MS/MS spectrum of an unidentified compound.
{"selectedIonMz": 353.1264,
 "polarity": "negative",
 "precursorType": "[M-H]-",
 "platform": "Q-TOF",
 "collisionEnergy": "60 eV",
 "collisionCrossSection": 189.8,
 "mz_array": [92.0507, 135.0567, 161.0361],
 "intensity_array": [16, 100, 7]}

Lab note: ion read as [M-H]-, so M = 353.1264 + 1.0073 = 354.1337 Da.
Mass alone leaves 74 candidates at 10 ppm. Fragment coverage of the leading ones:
C11H18N10O2S +0.5 ppm, 100%
C15H19FN4O5 -0.8 ppm, 100%
C16H23N2O5P -2.2 ppm, 100%
C18H18N4O4 +2.5 ppm, 100%
C17H23ClN2O4 -2.7 ppm, 100%
Candidate C18H18N4O4 preferred (+2.5 ppm, RDBE 12); candidates such as C11H18N10O2S achieve the same coverage only with more heteroatom kinds.
So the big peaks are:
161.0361 C8H5N2O2-, loss of C10H12N2O2
135.0567 C7H7N2O-, loss of C11H10N2O3
92.0507 C6H6N-, loss of C12H11N3O4
Compound: N-{3-[(carbamoylamino)carbonyl]phenyl}-2-(N-phenylacetamido)acetamide. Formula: C18H18N4O4. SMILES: c1(N(CC(=O)Nc2cccc(C(=O)NC(N)=O)c2)C(C)=O)ccccc1.
